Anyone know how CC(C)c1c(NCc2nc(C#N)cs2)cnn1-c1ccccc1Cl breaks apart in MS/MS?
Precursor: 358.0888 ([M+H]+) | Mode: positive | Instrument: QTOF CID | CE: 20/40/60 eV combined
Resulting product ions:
    (94.0655, 12)
    (109.0765, 14)
    (111.0003, 23)
    (121.0765, 10)
    (138.0110, 51)
    (180.0570, 17)
    (182.0612, 9)
    (183.0898, 10)
    (219.0688, 19)
    (220.0645, 24)
    (231.0689, 9)
    (235.0869, 19)
    (248.0952, 18)
    (358.0895, 100)
CCS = 182.6
